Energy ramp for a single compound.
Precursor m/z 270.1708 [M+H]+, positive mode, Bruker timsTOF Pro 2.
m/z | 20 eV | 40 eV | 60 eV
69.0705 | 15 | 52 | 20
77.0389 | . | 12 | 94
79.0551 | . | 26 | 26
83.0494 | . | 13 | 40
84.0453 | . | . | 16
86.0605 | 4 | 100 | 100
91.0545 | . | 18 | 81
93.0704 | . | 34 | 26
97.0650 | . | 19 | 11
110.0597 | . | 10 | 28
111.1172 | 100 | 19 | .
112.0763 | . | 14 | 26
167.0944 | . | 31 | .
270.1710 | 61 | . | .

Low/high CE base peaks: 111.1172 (C8H15+) / 86.0605 (C4H8NO+).
1. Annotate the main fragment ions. 167.0944 C9H13NO2+; 112.0763 C6H10NO+; 111.1172 C8H15+; 110.0597 C6H8NO+; 97.0650 C6H9O+; 93.0704 C7H9+; 91.0545 C7H7+; 86.0605 C4H8NO+
2. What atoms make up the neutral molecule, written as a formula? C14H23NO4
3. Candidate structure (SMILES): O=C(O)C1CN(C(=O)C2(CC(C)C)CCC2)CCO1
